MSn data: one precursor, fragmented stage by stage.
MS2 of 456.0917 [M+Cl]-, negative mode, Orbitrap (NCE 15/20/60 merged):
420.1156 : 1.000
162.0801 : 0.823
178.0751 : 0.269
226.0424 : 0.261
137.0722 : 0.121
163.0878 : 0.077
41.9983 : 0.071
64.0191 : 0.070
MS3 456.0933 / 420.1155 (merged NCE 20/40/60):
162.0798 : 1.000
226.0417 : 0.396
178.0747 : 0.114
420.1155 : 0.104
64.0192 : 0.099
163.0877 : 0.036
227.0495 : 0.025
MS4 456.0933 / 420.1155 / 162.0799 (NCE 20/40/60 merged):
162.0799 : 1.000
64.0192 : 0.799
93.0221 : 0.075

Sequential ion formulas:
C20H24Cl2N3O3S-, minus ClH gives C20H23ClN3O3S-
- What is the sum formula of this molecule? C20H24ClN3O3S
- Proposed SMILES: O=C(c1cc(S(=O)(=O)N2CCCC2Cc2ccccc2Cl)c[nH]1)N1CCCC1
